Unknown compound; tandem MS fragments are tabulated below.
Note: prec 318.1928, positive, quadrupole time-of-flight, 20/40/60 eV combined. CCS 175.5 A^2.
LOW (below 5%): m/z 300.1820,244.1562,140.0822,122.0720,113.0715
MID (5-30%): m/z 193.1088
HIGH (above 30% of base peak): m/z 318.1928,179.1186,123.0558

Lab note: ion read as [M+H]+, so M = 318.1928 - 1.0073 = 317.1855 Da.
Tolerance 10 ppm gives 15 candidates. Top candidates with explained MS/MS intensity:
C16H23N5O2 +1.1 ppm, 100%
C11H24ClN9 +3.8 ppm, 98%
C14H28N3O3P -4.1 ppm, 100%
Product-ion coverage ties C16H23N5O2 with C14H28N3O3P; formula assigned as C16H23N5O2 (+1.1 ppm, RDBE 8).
Consistent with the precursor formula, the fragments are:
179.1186 C10H15N2O+, loss of C6H9N3O
123.0558 C6H7N2O+, loss of C10H17N3O
113.0715 C5H9N2O+, loss of C11H15N3O
The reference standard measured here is N-[(1S,3R)-3-[(5-ethyl-1,3,4-oxadiazol-2-yl)methyl]cyclopentyl]-1,5-dimethyl-1H-pyrazole-3-carboxamide, C16H23N5O2, CCc1nnc(CC2CCC(NC(=O)c3cc(C)n(C)n3)C2)o1.
